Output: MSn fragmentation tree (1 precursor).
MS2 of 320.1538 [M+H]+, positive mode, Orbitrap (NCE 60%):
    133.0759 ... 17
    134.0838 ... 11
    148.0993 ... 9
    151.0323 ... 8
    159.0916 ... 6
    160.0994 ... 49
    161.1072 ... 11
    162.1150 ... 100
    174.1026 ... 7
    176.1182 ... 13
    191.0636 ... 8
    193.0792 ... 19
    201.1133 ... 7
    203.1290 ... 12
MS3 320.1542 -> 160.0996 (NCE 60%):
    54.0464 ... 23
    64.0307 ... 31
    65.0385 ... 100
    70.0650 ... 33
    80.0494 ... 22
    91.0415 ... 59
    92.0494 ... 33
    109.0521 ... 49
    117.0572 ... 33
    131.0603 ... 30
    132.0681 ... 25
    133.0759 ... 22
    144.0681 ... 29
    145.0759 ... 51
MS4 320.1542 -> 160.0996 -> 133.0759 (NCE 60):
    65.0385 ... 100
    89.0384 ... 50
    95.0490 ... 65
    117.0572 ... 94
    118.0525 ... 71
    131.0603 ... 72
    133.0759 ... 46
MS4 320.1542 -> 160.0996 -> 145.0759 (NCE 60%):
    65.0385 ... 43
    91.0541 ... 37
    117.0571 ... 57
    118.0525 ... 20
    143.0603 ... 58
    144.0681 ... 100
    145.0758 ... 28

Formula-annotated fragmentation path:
C15H22N5OS+ -(C5H10N3OS)-> C10H12N2+ -(C2H3)-> C8H9N2+
C15H22N5OS+ -(C5H10N3OS)-> C10H12N2+ -(CH3)-> C9H9N2+
Determine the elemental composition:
C15H21N5OS
Predicted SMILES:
COC(C)c1nsc(NCc2ccnc(N3CCCC3)c2)n1
